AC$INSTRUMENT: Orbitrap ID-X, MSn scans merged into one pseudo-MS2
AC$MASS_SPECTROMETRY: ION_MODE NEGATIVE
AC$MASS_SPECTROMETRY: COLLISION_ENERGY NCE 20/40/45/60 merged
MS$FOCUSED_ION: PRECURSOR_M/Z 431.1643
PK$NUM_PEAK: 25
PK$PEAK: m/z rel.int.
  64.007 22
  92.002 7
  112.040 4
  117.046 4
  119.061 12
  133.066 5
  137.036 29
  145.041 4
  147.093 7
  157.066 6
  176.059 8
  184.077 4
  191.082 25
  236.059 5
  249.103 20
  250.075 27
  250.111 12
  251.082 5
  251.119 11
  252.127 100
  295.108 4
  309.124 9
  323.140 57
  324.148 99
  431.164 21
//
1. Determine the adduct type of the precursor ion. [M-H]-
2. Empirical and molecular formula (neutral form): C22H28N2O5S
3. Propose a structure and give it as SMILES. CCCOc1ccc(S(=O)(=O)Nc2ccc3c(c2)N(C(=O)COC)CCC3)cc1C
